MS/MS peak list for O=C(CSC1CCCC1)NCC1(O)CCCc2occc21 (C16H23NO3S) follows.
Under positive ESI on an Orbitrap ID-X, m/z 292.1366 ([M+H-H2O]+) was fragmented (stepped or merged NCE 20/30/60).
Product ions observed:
55.0176/6 [C3H3O+]
67.0540/21 [C5H7+]
69.0696/19 [C5H9+]
79.0539/10 [C6H7+]
92.0164/35 [C2H6NOS+]
102.0007/18 [C3H4NOS+]
105.0697/61 [C8H9+]
115.0572/13 [C6H11S+]
122.0964/8 [C8H12N+]
123.0804/12 [C8H11O+]
132.0807/5 [C9H10N+]
133.0648/85 [C9H9O+]
150.0914/100 [C9H12NO+]
160.0792/11 [C7H14NOS+]
224.0742/29 [C11H14NO2S+]
292.1372/51 [C16H22NO2S+]
